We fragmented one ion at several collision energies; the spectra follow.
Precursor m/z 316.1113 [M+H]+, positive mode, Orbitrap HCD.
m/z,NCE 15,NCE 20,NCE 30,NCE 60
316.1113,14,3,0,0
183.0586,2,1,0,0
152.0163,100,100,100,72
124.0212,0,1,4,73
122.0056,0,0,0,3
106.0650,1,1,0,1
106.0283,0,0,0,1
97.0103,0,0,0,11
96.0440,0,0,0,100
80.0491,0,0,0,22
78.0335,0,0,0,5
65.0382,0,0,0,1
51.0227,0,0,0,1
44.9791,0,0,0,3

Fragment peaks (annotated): 152.0163 C7H6NOS+, 124.0212 C6H6NS+, 80.0491 C5H6N+. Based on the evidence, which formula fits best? C16H17N3O2S. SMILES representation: CNC(=O)Cc1ccc(NC(=O)c2cccnc2SC)cc1.
